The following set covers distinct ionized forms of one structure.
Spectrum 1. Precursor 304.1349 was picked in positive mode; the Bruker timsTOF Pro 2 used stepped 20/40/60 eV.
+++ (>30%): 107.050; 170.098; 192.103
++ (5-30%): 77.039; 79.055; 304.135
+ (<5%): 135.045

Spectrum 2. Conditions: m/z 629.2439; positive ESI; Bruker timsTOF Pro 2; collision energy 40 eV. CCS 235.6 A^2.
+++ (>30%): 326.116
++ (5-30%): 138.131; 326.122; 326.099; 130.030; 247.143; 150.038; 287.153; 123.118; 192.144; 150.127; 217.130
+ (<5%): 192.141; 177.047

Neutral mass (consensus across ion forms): 303.1276 from 304.1349 as [M+H]+, 303.1273 from 629.2439 as [2M+Na]+
1. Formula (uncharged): C17H18FNO3
2. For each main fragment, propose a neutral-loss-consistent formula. from the [2M+Na]+ precursor, 326.116 C17H18FNNaO3+; 150.127 C10H16N+
3. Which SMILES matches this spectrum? CC(CNC(=O)Cc1ccccc1O)Oc1ccccc1F
